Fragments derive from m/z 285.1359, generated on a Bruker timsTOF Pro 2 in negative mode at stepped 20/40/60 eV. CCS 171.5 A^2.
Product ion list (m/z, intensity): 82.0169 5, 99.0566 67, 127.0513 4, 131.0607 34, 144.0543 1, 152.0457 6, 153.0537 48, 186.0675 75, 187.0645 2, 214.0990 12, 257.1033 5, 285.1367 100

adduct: [M-H]-
candidate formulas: C7H20ClFN8O (-0.3 ppm), C15H18N4O2 (+0.7 ppm), C10H21F3N4S (-2.5 ppm), C13H17F3N4 (+9.2 ppm), C11H24ClFN2O3 (-9.7 ppm); 24 CHNOPSFCl formulas within 10 ppm
formula: C15H18N4O2
smiles: CCNC(=O)Cc1nc(C2(c3ccncc3)CCC2)no1
